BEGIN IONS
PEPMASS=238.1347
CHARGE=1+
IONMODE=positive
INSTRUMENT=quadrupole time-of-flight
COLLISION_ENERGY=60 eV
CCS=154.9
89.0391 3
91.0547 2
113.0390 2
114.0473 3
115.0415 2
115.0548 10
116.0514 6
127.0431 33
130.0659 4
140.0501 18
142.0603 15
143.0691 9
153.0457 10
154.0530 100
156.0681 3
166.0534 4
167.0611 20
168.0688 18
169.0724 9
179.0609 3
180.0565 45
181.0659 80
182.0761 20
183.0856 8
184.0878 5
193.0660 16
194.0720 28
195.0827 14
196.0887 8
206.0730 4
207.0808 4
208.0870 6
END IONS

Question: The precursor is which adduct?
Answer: [M+H]+
Question: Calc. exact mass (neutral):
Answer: 237.1266
Question: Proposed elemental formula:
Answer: C15H15N3
Question: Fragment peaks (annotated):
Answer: 181.0659 C11H7N3+; 180.0565 C11H6N3+; 154.0530 C10H6N2+
Question: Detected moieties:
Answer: nitrile; benzene ring; pyridine; pyrrolidine
Question: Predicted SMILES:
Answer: Cc1cccc2c(N3CCCC3)c(C#N)cnc12
